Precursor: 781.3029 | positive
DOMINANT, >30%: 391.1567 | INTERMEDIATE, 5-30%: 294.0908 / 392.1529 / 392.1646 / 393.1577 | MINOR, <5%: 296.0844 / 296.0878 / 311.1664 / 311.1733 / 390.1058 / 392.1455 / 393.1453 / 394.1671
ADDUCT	[2M+H]+
NEUTRAL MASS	390.1474
FORMULA	C17H22N6O3S
RDBE	10
SMILES	CCCn1c(CCC(=O)Nc2cc(C)n[nH]2)nc2cc(S(N)(=O)=O)ccc21
INSTRUMENT	Bruker timsTOF Pro 2
COLLISION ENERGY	40 eV
CCS	254.0
